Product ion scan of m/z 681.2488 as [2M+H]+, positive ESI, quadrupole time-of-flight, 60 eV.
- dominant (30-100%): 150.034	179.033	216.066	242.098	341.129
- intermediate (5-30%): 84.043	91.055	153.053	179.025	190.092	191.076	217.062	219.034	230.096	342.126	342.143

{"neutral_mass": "340.1223", "formula": "C19H17FN2O3", "fragments": "341.129 C19H18FN2O3+; 242.098 C15H13FNO+; 216.066 C12H10NO3+; 91.055 C7H7+; 84.043 C4H6NO+", "diagnostic_ions": "91.055 = benzyl/tropylium", "groups": "amide, imide, benzene ring, aryl fluoride", "smiles": "C(c1ccc(C(=O)Nc2ccc(F)cc2C)cc1)N1C(=O)CCC1=O"}
